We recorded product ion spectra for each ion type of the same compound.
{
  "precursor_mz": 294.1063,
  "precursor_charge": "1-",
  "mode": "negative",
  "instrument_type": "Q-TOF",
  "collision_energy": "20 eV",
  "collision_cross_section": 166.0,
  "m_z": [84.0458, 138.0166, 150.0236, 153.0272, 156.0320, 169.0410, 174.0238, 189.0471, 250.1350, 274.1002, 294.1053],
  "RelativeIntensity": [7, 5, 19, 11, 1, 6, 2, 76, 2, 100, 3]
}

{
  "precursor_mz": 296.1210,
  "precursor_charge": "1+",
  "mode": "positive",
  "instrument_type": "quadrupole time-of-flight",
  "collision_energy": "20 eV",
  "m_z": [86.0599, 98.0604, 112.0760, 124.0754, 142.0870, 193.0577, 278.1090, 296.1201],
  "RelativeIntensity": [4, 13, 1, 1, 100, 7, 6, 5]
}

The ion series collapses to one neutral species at 295.1136 from 294.1063 as [M-H]-; 295.1137 from 296.1210 as [M+H]+.
Based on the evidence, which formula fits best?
C14H15F2N3O2
Major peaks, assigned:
from the [M-H]- precursor, 274.1002 C14H13FN3O2-, 189.0471 C10H6FN2O-, 169.0410 C10H5N2O-, 153.0272 C7H3F2N2-, 84.0458 C4H6NO-
What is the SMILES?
C1(=O)CCCN1CC(O)CNc1c(F)cc(C#N)cc1F
Known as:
3,5-difluoro-4-{[2-hydroxy-3-(2-oxopyrrolidin-1-yl)propyl]amino}benzonitrile
